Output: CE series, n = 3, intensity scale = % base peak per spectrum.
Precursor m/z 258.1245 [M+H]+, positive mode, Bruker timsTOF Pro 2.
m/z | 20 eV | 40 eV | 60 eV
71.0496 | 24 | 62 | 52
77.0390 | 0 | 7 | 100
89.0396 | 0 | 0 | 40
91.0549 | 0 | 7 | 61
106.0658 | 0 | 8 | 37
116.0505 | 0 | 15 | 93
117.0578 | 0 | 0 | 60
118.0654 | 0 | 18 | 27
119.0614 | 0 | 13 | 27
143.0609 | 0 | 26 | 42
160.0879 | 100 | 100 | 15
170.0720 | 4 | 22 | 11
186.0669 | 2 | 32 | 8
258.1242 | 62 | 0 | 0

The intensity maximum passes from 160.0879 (C9H10N3+) at low energy to 77.0390 (C6H5+) at high energy.
1. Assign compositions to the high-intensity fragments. 186.0669 C10H8N3O+, 170.0720 C10H8N3+, 160.0879 C9H10N3+, 143.0609 C9H7N2+, 77.0390 C6H5+, 71.0496 C4H7O+
2. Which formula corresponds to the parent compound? C14H15N3O2
3. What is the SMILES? O=C(Nc1ccn(-c2ccccc2)n1)C1CCCO1
